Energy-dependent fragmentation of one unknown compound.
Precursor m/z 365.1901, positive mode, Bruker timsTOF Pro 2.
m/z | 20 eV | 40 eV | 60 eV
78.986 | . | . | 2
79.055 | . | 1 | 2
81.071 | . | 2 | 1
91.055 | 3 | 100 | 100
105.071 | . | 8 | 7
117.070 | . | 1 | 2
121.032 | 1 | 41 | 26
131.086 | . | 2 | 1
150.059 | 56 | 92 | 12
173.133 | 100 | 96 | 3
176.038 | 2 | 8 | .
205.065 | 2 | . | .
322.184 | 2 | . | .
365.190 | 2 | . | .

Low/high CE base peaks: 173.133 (C13H17+) / 91.055 (C7H7+).
{"adduct": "[M+H]+", "formula": "C19H28N2O3S", "smiles": "O=C(NCc1ccc(C2CCCCC2)cc1)N1CCCS(=O)(=O)CC1"}
